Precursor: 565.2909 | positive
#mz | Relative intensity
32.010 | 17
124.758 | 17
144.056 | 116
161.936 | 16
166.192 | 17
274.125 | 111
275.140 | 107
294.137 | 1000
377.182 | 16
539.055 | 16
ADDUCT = [2M+Na]+
NEUTRAL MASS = 271.1496
FORMULA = C13H19F2N3O
PRECURSOR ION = C26H38F4N6NaO2+
SMILES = CCn1cnc(C(=O)NC2(C)CCC(F)(F)CC2)c1
NAME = N-(4,4-difluoro-1-methylcyclohexyl)-1-ethyl-1H-imidazole-4-carboxamide
INSTRUMENT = Bruker timsTOF Pro 2
COLLISION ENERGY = 60 eV
CCS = 246.0
